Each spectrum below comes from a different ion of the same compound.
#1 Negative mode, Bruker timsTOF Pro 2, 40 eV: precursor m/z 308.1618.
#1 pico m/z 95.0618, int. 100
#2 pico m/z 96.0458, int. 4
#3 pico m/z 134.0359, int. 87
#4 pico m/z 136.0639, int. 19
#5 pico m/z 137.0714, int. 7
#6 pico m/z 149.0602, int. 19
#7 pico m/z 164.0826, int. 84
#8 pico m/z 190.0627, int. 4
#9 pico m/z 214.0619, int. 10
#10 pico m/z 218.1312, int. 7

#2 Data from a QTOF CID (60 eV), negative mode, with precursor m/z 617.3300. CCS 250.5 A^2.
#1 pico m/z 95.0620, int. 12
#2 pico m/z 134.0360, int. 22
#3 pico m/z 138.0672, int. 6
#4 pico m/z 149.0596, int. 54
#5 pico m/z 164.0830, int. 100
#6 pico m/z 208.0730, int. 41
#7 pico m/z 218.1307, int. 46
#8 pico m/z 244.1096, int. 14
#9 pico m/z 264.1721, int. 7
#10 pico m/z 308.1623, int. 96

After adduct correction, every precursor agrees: 309.1691 from 308.1618 as [M-H]-, 309.1686 from 617.3300 as [2M-H]-.
Formula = C15H23N3O4
Fragments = from the [2M-H]- precursor, 308.1623 C15H22N3O4-; 218.1307 C12H16N3O-; 208.0730 C9H10N3O3-; 164.0830 C8H10N3O-; 149.0596 C9H9O2-
Smiles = CCOC1CC(NC(=O)c2cn(C)nc2C)(C(=O)O)C1(C)C
